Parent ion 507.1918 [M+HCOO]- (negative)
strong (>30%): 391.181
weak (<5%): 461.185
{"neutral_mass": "462.1930", "formula": "C25H26F4N2O2", "smiles": "c1(C(C)(C)CC(O)(CNc2cccc3nc(C)ccc23)C(F)(F)F)cc(F)cc2c1OCC2", "name": "Mapracorat", "instrument": "Orbitrap ID-X", "collision_energy": "20% (normalized)"}
